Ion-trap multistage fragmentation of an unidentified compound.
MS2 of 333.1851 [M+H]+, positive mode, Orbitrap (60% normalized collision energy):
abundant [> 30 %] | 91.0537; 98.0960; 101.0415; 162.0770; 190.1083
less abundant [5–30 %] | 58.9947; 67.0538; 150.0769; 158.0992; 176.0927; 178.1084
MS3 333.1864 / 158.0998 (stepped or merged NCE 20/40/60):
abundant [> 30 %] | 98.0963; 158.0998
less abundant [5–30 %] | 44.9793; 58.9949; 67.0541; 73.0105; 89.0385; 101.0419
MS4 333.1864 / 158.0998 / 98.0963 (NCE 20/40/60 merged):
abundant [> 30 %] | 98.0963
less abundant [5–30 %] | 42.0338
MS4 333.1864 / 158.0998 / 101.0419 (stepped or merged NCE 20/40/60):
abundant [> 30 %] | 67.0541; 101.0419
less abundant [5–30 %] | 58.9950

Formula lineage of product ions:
C16H25N6S+, minus C8H9N5 gives C8H16NS+, minus C2H4S gives C6H12N+
C16H25N6S+, minus C8H9N5 gives C8H16NS+, minus C3H7N gives C5H9S+
- Best-fit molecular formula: C16H24N6S
- Compound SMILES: Cn1cnc2c(N3CCCN(C4CCSCC4)CC3)ncnc21
